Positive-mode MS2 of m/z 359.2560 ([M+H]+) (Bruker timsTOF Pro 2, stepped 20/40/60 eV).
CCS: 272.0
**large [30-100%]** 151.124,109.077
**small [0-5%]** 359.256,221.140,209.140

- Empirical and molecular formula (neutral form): C19H30N6O
- Formula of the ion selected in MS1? C19H31N6O+
- Determine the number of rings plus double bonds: 8
- Give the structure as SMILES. CCCn1nc(C)c(CN2CC(OC)CC2c2nnc3n2CCC3)c1C
